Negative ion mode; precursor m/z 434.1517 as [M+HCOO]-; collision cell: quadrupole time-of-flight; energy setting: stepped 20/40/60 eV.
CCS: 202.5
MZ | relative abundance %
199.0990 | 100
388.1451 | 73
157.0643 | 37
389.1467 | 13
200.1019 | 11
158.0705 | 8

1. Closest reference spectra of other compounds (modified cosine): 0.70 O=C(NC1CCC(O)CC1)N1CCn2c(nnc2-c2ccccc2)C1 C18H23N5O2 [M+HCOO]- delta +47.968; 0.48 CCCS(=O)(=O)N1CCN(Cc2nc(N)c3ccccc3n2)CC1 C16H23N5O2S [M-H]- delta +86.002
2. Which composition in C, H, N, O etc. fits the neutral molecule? C18H23N5O3S
3. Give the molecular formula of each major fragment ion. 388.1451 C18H22N5O3S-, 199.0990 C11H11N4-
4. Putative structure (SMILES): CS(=O)(=O)CC1(CNC(=O)N2CCn3c(nnc3-c3ccccc3)C2)CC1
